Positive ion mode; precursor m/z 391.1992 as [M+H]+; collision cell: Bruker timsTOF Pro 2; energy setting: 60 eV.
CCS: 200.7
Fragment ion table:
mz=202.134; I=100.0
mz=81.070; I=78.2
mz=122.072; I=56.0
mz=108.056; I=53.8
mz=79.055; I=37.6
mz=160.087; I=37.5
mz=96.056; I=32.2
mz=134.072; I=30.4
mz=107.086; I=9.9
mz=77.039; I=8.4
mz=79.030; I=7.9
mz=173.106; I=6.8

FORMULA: C20H22N8O
NAME: 1-(pyrimidin-2-yl)-N-[1-(pyrimidin-2-yl)-1H-pyrazol-4-yl]-octahydro-1H-indole-2-carboxamide
SMILES: O=C(Nc1cnn(-c2ncccn2)c1)C1CC2CCCCC2N1c1ncccn1
